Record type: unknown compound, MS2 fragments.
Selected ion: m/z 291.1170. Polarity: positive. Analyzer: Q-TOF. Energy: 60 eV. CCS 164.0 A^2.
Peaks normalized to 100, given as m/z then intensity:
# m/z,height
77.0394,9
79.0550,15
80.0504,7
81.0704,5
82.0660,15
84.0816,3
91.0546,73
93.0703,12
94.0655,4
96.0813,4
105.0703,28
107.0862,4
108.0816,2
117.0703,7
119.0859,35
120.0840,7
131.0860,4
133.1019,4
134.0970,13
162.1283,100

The [M+H]+ assignment implies a neutral mass of 291.1170 - 1.0073 = 290.1097 Da.
Mass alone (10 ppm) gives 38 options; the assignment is C15H18N2O2S, error +2.8 ppm, RDBE 8.
What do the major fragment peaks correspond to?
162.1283 C11H16N+, loss of C4H3NO2S
134.0970 C9H12N+, loss of C6H7NO2S
119.0859 C9H11+, loss of C6H8N2O2S
105.0703 C8H9+, loss of C7H10N2O2S
91.0546 C7H7+, loss of C8H12N2O2S
82.0660 C5H8N+, loss of C10H11NO2S
79.0550 C6H7+, loss of C9H12N2O2S
Assign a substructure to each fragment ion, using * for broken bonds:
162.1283 *CN1CC2C3C=CC(CC3)C2C1
105.0703 *C1C2C=CC(CC2)C1*
79.0550 *C1C=CC(*)CC1
The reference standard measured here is 2-({4-azatricyclo[5.2.2.0,2,6]undec-8-en-4-yl}methyl)-1,3-thiazole-4-carboxylic acid, C15H18N2O2S, O=C(O)c1csc(CN2CC3C4C=CC(CC4)C3C2)n1.
